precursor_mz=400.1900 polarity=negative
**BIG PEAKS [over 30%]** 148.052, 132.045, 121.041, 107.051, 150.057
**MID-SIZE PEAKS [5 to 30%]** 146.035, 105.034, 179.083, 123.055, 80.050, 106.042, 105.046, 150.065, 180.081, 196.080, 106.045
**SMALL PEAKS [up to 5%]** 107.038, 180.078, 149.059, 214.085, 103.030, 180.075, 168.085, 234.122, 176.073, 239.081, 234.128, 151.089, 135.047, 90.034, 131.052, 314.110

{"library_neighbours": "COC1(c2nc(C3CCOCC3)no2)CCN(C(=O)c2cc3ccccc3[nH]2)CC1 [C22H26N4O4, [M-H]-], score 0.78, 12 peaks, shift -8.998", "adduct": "[M-H]-", "formula": "C21H27N3O5", "name": "2-{4-methoxy-4-[3-(oxan-4-yl)-1,2,4-oxadiazol-5-yl]piperidine-1-carbonyl}-4-methylphenol", "smiles": "C1CN(C(=O)c2cc(C)ccc2O)CCC1(OC)c1nc(C2CCOCC2)no1", "instrument": "Bruker timsTOF Pro 2", "collision_energy": "60 eV", "ccs": "209.0"}
